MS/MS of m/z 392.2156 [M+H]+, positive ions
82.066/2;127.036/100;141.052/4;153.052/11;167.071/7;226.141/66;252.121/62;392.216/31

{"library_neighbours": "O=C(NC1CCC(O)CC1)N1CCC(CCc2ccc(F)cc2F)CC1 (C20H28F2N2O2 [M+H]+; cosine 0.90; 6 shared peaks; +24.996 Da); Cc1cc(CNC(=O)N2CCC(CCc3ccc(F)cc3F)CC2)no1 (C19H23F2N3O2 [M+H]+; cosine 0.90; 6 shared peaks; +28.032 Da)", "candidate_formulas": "C16H25N9O3 (+0.7 ppm), C21H27F2N3O2 (+3.0 ppm), C11H31ClFN9OS (+9.8 ppm); 62 CHNOPSFCl formulas within 10 ppm", "formula": "C21H27F2N3O2", "precursor_ion": "C21H28F2N3O2+", "groups": "urea, benzene ring, piperidine, aryl fluoride", "smiles": "Cc1noc(C)c1CCNC(=O)N1CCC(CCc2ccc(F)cc2F)CC1", "instrument": "Bruker timsTOF Pro 2", "collision_energy": "stepped 20/40/60 eV", "ccs": "196.4"}
